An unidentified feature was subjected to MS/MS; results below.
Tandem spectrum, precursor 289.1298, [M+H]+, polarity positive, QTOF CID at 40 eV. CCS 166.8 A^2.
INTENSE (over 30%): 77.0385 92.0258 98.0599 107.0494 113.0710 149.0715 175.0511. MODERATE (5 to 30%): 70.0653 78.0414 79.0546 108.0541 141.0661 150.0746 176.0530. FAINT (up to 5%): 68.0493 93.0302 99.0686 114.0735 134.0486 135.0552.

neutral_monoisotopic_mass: 288.1222
What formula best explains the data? C14H16N4O3
SMILES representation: c1(-c2noc(NC3CCN(C)C3=O)n2)cccc(OC)c1
